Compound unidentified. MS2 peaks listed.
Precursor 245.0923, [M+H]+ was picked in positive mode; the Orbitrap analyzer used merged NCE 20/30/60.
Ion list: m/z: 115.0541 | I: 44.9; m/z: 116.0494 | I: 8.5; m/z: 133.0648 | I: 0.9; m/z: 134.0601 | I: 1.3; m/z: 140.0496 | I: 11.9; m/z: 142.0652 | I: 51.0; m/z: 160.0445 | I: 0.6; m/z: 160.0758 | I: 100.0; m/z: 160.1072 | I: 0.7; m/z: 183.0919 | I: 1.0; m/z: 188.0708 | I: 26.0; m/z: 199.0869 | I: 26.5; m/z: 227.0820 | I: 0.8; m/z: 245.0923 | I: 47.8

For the [M+H]+ case the neutral comes to 245.0923 - 1.0073 = 244.0850 Da.
A 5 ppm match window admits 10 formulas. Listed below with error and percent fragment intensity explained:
C5H14ClFN6O2 -0.2 ppm, 21%
C13H12N2O3 +0.9 ppm, 100%
C11H14F2N2S +1.8 ppm, 20%
C6H18ClN4O2P -2.3 ppm, 37%
C8H13ClN6O +4.5 ppm, 10%
Checked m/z 183.0919 again - fits C12H11N2+ under C13H12N2O3, nothing fits under C6H18ClN4O2P.
In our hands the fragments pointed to C13H12N2O3: +0.9 ppm, RDBE 9.
Working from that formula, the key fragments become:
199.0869 C12H11N2O+, loss of formic acid (or H2O + CO) (CH2O2)
142.0652 C10H8N+, loss of C3H5NO3
140.0496 C10H6N+, loss of C3H7NO3
Annotation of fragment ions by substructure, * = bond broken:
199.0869 *CNC(=O)c1cc(C)c2ccccc2n1
142.0652 *c1cc(C)c2ccccc2n1
140.0496 *c1cc(C)c2ccccc2n1
Formula C13H12N2O3 - structure Cc1cc(C(=O)NCC(=O)O)nc2ccccc12.
